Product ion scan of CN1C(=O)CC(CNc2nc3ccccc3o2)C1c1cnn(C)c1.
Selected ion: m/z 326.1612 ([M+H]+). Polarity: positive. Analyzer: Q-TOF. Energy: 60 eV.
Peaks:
DOMINANT (over 30%): m/z 77.0390 [C6H5+] / 121.0767 [C7H9N2+] / 147.0562 [C8H7N2O+]
INTERMEDIATE (5 to 30%): m/z 65.0395 / 80.0503 [C5H6N+] / 92.0498 [C6H6N+] / 93.0342 [C6H5O+] / 94.0657 [C6H8N+] / 95.0612 [C5H7N2+] / 104.0504 [C7H6N+] / 105.0456 [C6H5N2+] / 106.0657 [C7H8N+] / 110.0608 [C6H8NO+] / 118.0532 [C7H6N2+] / 119.0370 / 119.0609 [C7H7N2+] / 120.0445 [C7H6NO+] / 133.0769 [C8H9N2+]
